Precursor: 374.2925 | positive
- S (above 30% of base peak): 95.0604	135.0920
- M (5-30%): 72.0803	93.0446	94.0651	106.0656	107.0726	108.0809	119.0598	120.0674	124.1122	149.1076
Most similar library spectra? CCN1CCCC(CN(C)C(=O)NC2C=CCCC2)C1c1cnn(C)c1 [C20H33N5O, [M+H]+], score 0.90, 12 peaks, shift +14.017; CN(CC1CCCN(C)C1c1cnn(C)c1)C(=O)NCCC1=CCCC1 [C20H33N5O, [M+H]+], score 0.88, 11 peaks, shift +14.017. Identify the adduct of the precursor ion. [M+H]+. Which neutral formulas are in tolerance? C18H36FN5O2 (-0.2 ppm), C21H35N5O (+2.8 ppm), C13H34F3N9 (-9.9 ppm); 9 CHNOPSFCl formulas within 10 ppm. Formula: C21H35N5O. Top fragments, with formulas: 135.0920 C8H11N2+; 108.0809 C7H10N+; 95.0604 C5H7N2+; 94.0651 C6H8N+; 72.0803 C4H10N+. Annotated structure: CCN1CCCC(CN(C)C(=O)NCCC2=CCCC2)C1c1cnn(C)c1. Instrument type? Bruker timsTOF Pro 2. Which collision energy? 60 eV. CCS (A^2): 197.1.
